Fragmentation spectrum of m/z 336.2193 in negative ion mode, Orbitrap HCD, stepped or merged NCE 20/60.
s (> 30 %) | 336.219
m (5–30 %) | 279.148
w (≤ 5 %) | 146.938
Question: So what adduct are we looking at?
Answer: [M-H]-
Question: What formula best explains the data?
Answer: C20H27N5
Question: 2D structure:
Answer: CCCCNc1cc(C)nc2nc(-c3ccc(C(C)(C)C)cc3)nn12
